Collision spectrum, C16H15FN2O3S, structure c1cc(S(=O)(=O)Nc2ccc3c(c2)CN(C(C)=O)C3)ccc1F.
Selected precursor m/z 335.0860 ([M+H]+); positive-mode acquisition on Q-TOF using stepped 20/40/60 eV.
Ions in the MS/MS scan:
strong (>30%): 335.0864 [C16H16FN2O3S+] 176.0952
medium (5-30%): 133.0772 106.0662 134.0845 175.0872 [C10H11N2O+] 264.0503 [C13H11FNO2S+] 107.0736 293.0764 [C14H14FN2O2S+]
weak (<5%): 132.0694
Ion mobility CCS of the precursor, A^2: 185.0
